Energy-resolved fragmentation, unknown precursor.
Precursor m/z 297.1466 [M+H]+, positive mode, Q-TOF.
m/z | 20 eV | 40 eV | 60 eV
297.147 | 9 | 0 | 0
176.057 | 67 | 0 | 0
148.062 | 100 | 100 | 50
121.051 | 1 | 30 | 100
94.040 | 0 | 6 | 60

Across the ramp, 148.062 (C6H6N5+) is the base peak at the low end and 121.051 (C5H5N4+) at the high end.
Question: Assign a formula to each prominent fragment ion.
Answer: 176.057 C7H6N5O+, 148.062 C6H6N5+, 121.051 C5H5N4+
Question: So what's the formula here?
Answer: C15H16N6O
Question: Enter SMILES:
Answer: C(C)c1ccccc1NC(=O)CNc1nccn2cnnc12
